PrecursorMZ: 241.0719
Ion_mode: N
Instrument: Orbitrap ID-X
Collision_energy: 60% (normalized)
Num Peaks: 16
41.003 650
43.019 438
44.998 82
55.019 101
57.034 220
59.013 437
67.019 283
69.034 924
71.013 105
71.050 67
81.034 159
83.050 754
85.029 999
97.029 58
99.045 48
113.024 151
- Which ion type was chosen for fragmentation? [M-H]-
- Formula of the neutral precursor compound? C11H14O6
- Candidate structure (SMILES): CC=CC1OC2=C(C(=O)OC2(C)O)C(O)C1O
- Identify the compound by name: Massarilactone D
- Source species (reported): Carpobrotus edulis
